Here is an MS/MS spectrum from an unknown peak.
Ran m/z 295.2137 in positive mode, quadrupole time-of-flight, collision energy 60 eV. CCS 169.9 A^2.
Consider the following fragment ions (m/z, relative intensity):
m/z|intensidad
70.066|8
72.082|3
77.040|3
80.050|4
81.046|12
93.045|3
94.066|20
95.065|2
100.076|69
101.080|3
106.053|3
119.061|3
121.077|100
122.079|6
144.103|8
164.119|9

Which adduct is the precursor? [M+H]+. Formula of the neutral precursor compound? C15H26N4O2. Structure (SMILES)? C1(c2ccn[nH]2)CCN(CC(O)CN2CCOCC2)CC1.
